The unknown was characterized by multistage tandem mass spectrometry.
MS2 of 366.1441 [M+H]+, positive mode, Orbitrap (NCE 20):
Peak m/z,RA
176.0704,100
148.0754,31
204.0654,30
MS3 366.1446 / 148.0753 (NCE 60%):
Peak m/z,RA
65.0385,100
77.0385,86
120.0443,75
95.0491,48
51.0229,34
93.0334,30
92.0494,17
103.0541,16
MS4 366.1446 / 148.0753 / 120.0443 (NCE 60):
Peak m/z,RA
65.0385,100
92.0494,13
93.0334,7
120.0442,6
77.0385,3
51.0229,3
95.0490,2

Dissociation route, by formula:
C20H20N3O4+, minus C11H10N2O3 gives C9H10NO+, minus C2H4 gives C7H6NO+
{"formula": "C20H19N3O4", "smiles": "CCOc1ccccc1-c1noc(CN2C(=O)C(C)Oc3ccccc32)n1", "name": "4-{[3-(2-ETHOXYPHENYL)-1,2,4-OXADIAZOL-5-YL]METHYL}-2-METHYL-3,4-DIHYDRO-2H-1,4-BENZOXAZIN-3-ONE"}
